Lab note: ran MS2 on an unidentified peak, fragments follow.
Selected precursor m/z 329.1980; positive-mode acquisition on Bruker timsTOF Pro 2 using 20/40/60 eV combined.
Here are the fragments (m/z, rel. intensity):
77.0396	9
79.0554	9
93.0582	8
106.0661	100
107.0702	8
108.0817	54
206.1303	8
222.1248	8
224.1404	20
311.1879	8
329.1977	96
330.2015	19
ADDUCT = [M+H]+
FORMULA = C18H24N4O2
GROUPS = alcohol; tertiary amine; pyridine; piperidine
SMILES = Cc1ncccc1CN1CCCC(O)(Cc2nc(C3CC3)no2)C1
